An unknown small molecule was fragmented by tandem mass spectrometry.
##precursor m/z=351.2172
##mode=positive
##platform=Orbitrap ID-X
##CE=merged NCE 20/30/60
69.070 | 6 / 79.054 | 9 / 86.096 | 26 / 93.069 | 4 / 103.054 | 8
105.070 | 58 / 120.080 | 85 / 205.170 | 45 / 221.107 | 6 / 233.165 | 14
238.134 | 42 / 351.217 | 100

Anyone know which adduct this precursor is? [M+H]+. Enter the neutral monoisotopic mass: 350.2107. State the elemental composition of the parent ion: C21H27N4O+. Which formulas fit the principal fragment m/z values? 238.134 C15H16N3+; 233.165 C14H21N2O+; 205.170 C13H21N2+; 120.080 C8H10N+; 105.070 C8H9+; 103.054 C8H7+; 86.096 C5H12N+; 79.054 C6H7+. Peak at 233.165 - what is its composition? C14H21N2O+. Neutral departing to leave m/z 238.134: C6H11NO. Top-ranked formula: C21H26N4O. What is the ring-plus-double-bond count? 11. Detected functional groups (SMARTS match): amide, primary amine, benzene ring, imidazole. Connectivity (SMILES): c1c(CNC(=O)C(N)C(C)(C)C)cccc1Cn1cnc2ccccc21.
